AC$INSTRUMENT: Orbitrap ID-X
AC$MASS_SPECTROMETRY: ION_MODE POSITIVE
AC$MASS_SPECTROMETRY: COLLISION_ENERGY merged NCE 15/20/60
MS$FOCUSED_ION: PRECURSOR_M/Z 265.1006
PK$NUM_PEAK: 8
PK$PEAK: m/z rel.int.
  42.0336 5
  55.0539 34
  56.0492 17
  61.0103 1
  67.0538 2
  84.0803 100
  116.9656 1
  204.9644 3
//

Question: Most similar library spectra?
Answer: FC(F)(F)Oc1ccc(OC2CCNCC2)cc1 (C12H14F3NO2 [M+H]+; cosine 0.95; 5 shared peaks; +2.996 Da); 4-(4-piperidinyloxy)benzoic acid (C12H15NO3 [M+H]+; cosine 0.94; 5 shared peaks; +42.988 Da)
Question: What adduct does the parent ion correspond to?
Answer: [M+H]+
Question: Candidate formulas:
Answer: C7H15F3N2O5 (+0.1 ppm), C13H16N2O2S (+0.3 ppm), C13H13F5 (-1.6 ppm); 11 CHNOPSFCl formulas within 5 ppm
Question: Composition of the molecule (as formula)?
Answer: C13H16N2O2S
Question: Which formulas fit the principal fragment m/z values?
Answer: 84.0803 C5H10N+, 56.0492 C3H6N+, 55.0539 C4H7+, 42.0336 C2H4N+
Question: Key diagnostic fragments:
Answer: 84.0803 = tetrahydropyridinium (piperidine type)
Question: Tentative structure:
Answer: COc1ccc2nc(OC3CCNCC3)sc2c1
